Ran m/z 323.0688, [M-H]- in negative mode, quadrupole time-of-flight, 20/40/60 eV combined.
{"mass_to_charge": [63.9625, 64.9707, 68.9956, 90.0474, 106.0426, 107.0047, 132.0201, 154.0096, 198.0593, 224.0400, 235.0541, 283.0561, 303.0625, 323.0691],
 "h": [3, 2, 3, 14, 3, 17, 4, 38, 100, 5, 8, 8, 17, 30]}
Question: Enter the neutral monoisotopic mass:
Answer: 324.0755
Question: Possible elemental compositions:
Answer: C12H15F3N2O3S (+1.6 ppm), C9H15Cl2FN8 (-6.2 ppm), C20H17ClS (+6.6 ppm), C12H10F2N6O3 (-6.7 ppm), C13H22FO2PS2 (-6.8 ppm); 87 CHNOPSFCl formulas within 10 ppm
Question: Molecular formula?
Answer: C12H15F3N2O3S
Question: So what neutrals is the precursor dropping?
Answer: FH (hydrogen fluoride) to 303.0625
Question: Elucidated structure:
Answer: c1cc(S(=O)(=O)NCC)ccc1CC(=O)NCC(F)(F)F
Question: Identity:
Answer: 2-[4-(ethylsulfamoyl)phenyl]-N-(2,2,2-trifluoroethyl)acetamide
